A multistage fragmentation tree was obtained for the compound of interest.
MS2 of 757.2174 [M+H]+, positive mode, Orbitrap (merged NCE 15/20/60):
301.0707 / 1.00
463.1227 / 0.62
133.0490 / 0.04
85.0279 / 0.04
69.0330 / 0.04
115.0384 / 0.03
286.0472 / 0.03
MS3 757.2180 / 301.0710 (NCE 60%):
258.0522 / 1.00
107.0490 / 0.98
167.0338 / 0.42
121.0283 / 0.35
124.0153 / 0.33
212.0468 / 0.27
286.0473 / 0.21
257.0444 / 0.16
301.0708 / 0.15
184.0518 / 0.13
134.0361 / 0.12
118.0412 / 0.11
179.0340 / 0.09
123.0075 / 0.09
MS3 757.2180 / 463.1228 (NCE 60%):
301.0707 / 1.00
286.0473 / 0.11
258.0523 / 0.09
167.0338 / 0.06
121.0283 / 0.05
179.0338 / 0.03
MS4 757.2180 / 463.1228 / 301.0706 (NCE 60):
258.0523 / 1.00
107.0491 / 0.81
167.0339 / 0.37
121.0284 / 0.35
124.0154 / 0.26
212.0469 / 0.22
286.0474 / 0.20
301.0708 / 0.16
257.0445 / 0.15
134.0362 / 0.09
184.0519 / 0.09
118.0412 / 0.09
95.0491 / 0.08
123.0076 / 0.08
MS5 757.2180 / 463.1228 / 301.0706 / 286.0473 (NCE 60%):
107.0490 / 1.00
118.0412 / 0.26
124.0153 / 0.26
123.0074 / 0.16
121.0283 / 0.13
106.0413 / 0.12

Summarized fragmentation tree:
C33H41O20+, minus C17H28O14 gives C16H13O6+
C33H41O20+, minus C11H18O9 gives C22H23O11+, minus C6H10O5 gives C16H13O6+, minus CH3 gives C15H10O6+
{"formula": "C33H40O20", "np_class": "Shikimates and Phenylpropanoids > Flavonoids", "smiles": "COc1cc(O)c2c(=O)c(OC3OC(CO)C(O)C(O)C3OC3OCC(O)(CO)C3O)c(-c3ccc(OC4OC(CO)C(O)C(O)C4O)cc3)oc2c1", "name": "Complanatoside b", "reported_from": "Astragalus complanatus"}
